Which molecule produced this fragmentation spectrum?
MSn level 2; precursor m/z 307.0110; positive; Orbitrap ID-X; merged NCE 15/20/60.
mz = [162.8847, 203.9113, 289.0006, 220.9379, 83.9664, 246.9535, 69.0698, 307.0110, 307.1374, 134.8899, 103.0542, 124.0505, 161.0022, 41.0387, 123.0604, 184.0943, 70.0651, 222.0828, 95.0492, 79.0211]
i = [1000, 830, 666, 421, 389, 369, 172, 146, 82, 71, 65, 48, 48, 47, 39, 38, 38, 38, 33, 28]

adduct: [M+H]+
formula: C10H15BrN2O2S
smiles: Cc1nsc(Br)c1C(=O)NC(C)CC(C)O
